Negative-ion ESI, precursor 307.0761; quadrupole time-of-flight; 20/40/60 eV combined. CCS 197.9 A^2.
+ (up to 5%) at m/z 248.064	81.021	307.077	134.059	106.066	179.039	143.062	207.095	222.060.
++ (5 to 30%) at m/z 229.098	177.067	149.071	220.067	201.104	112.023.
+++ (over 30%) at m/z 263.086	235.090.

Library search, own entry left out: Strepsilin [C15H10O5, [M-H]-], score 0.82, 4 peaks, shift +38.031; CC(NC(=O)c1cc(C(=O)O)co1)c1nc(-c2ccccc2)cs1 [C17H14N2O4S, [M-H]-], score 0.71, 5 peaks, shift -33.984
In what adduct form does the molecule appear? [M-H]-
Candidate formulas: C14H16N2O4S (+1.0 ppm), C18H8N6 (+7.6 ppm), C14H13FN2O5 (+8.2 ppm); 64 CHNOPSFCl formulas within 10 ppm
Top-ranked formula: C14H16N2O4S
Peak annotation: 263.086 C13H15N2O2S-, 248.064 C12H12N2O2S-, 235.090 C12H15N2OS-, 112.023 C5H6NS-
Q: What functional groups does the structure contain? carboxylic acid, amide, furan, thiazole
Structure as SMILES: Cc1nc(C(C)(C)NC(=O)c2cc(C(=O)O)co2)sc1C
